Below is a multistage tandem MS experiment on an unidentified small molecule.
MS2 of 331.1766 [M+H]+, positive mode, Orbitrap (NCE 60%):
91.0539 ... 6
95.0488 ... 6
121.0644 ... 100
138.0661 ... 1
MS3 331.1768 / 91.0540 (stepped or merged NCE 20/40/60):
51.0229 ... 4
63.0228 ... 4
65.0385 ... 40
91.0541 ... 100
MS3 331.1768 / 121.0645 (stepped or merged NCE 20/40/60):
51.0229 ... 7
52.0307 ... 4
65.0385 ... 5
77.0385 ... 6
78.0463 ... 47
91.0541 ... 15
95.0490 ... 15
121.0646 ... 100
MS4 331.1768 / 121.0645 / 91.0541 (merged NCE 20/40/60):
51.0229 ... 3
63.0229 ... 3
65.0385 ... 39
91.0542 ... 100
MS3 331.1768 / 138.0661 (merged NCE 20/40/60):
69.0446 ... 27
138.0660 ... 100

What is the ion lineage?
C17H23N4O3+, minus C10H16N4O3 gives C7H7+
C17H23N4O3+, minus C9H14N4O2 gives C8H9O+, minus CH2O gives C7H7+
- Formula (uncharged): C17H22N4O3
- Structure, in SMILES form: COc1ccc(Cn2ccc(NC(=O)N3CCOC(C)C3)n2)cc1
- Identified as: N-{1-[(4-methoxyphenyl)methyl]-1H-pyrazol-3-yl}-2-methylmorpholine-4-carboxamide
